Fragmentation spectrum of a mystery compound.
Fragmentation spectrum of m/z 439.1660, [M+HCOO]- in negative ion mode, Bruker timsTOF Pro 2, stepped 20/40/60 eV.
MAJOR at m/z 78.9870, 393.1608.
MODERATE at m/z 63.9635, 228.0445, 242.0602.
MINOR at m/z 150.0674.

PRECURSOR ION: C19H27N4O6S-
FORMULA: C18H26N4O4S
RDBE: 8
SMILES: CS(=O)(=O)N1CCc2c(ncn(CC(=O)NCCC3=CCCCC3)c2=O)C1
